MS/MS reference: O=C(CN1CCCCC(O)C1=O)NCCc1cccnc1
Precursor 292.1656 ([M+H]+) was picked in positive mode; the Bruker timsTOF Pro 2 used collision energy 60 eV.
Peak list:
67.0545 0.20 | 68.0503 0.04 | 70.0657 0.59
77.0393 0.10 | 78.0342 0.08 | 79.0542 0.08
80.0496 0.06 | 81.0575 0.04 | 84.0814 0.06
85.0651 0.98 | 86.0970 0.08 | 92.0499 0.05
93.0577 0.21 | 94.0654 0.15 | 96.0813 0.44
106.0654 0.54 | 114.0918 1.00
